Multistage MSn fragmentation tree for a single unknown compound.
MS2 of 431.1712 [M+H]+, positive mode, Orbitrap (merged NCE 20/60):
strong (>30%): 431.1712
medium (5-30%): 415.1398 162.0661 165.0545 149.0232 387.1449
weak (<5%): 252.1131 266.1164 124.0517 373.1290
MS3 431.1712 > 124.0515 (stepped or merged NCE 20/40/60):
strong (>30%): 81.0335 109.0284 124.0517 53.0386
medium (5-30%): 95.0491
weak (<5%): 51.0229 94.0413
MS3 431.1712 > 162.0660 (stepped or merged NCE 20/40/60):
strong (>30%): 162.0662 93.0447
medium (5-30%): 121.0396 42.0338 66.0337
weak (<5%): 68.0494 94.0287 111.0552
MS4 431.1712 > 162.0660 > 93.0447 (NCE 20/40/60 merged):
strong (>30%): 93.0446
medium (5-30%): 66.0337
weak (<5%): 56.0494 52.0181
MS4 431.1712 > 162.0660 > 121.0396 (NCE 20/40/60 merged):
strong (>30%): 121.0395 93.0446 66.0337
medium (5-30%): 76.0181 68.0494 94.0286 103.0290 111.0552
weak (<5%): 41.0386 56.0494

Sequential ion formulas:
C24H23N4O4+ -(C17H15N4O2)-> C7H8O2+
C24H23N4O4+ -(C16H15NO3)-> C8H8N3O+ -(C2H3N)-> C6H5N2O+
Q: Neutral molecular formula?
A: C24H22N4O4
Q: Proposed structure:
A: COc1ccc(C(=O)Nc2ccc(-n3c(C)nc4ncccc4c3=O)cc2C)cc1OC
